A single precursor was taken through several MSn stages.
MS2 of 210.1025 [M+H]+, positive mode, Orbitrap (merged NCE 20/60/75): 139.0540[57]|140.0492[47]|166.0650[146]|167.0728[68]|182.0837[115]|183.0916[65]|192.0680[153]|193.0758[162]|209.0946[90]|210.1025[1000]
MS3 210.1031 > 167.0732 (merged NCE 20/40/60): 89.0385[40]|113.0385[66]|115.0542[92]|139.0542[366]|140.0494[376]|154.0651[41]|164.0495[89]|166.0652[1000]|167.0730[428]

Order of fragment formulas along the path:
C13H12N3+ -(CH3N2)-> C12H9N+
Composition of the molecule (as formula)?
C13H11N3
How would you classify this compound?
Quinolines and derivatives / Benzoquinolines
2D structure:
Nc1ccc2cc3ccc(N)cc3nc2c1
Exam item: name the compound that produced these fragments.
Proflavine
